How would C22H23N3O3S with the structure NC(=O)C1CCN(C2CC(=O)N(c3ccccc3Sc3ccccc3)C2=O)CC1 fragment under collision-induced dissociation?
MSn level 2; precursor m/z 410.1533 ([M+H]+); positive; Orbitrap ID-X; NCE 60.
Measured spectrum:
(108.080, 29),(110.059, 27),(135.068, 38),(136.075, 100),(150.000, 29),(164.070, 65),(181.097, 40)
